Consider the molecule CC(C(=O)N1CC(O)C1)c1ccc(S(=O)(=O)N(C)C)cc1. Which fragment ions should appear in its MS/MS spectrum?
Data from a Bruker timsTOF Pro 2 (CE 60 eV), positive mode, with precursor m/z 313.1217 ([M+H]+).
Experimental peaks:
148.1125 1000; 105.0698 985; 103.0543 912; 77.0384 804; 133.0885 775; 104.0615 583; 117.0577 545; 132.0811 526; 79.0538 432; 91.0543 406; 118.0653 398; 78.0463 340; 146.0970 274; 115.0546 272; 131.0496 263; 147.1023 178
